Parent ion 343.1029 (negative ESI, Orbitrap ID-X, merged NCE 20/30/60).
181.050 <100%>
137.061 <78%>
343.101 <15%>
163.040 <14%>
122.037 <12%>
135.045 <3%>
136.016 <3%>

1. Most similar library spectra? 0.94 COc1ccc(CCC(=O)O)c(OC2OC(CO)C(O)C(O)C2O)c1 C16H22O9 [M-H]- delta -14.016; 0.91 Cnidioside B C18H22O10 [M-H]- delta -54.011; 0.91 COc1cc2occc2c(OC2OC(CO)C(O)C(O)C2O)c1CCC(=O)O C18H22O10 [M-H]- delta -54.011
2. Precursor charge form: [M-H]-
3. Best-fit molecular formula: C15H20O9
4. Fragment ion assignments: 181.050 C9H9O4-; 163.040 C9H7O3-; 137.061 C8H9O2-; 122.037 C7H6O2-
5. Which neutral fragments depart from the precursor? C6H10O5 (an anhydrohexose) to 181.050, C6H12O6 (a hexose) to 163.040
6. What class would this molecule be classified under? Carbohydrates and carbohydrate conjugates
7. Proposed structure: O=C(O)CCc1cccc(O)c1OC1OC(CO)C(O)C(O)C1O
